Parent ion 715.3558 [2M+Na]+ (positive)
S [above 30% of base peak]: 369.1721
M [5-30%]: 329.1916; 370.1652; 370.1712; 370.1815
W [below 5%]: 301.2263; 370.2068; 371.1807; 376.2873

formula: C18H26N4OS
rdbe: 8
instrument: Bruker timsTOF Pro 2
collision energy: 60 eV
ccs: 271.9
